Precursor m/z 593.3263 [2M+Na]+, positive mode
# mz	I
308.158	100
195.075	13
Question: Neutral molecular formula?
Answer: C13H23N3O4
Question: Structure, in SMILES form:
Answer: C(NC(=O)C1CCCN(C(N)=O)C1)(C(=O)O)C(C)CC
Question: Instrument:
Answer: Bruker timsTOF Pro 2
Question: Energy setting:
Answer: 40 eV
Question: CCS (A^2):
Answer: 234.6
